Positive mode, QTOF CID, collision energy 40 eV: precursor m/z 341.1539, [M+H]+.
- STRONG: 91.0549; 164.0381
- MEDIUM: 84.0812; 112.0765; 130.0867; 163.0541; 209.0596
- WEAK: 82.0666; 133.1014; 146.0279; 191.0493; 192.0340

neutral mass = 340.1457
precursor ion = C16H25N2O4S+
fragments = 164.0381 C5H10NO3S+; 112.0765 C6H10NO+; 91.0549 C7H7+
diagnostic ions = 91.0549 = benzyl/tropylium; 84.0812 = tetrahydropyridinium (piperidine type)
formula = C16H24N2O4S
rdbe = 6
groups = carboxylic acid, sulfonamide, benzene ring, piperidine
smiles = C1(C(=O)O)CCN(S(=O)(=O)NC(CCC)c2ccccc2)CC1
